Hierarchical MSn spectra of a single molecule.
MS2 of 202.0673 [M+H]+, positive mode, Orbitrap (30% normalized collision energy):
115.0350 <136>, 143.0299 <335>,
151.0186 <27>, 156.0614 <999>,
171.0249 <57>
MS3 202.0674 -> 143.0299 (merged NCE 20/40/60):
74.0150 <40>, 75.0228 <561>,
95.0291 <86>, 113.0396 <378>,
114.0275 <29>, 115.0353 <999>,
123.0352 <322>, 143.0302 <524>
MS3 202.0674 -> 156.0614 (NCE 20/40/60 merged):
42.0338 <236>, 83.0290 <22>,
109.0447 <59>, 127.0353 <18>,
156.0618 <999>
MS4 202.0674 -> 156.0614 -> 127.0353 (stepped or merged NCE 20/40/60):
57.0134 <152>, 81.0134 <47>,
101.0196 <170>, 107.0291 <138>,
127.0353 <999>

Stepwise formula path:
C9H10F2NO2+ -(C2H5NO)-> C7H5F2O+
C9H10F2NO2+ -(CH2O2)-> C8H8F2N+ -(CH3N)-> C7H5F2+
{"formula": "C9H9F2NO2", "smiles": "c1c(F)ccc(F)c1C(NC)C(=O)O"}
